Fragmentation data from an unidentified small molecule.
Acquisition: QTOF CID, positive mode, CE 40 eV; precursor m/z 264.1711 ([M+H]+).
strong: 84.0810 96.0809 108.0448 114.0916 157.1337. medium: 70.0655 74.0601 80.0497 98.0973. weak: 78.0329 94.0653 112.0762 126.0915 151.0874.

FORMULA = C14H21N3O2
NAME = 3-methyl-2-{6-methyl-octahydro-2H-pyrido[4,3-b][1,4]oxazine-4-carbonyl}-1H-pyrrole
SMILES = Cc1cc[nH]c1C(=O)N1CCOC2CCN(C)CC21
